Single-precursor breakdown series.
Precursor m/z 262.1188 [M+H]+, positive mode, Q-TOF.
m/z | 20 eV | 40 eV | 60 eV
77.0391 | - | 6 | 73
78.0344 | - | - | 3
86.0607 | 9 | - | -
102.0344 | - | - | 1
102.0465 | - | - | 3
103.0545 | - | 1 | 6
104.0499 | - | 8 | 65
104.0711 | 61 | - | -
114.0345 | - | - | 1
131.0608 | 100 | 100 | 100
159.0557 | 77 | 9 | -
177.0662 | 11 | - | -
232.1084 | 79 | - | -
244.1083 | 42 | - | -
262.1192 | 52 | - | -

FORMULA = C13H15N3O3
SMILES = O=C(Cc1n[nH]c2ccccc12)NCC1COCO1
